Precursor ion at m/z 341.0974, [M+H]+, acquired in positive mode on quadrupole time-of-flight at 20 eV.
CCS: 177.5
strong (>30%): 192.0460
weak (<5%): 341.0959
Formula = C15H17FN2O4S
Smiles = CC1(NC(=O)c2cc3c(cc2F)NC(=O)CC3)CCS(=O)(=O)C1
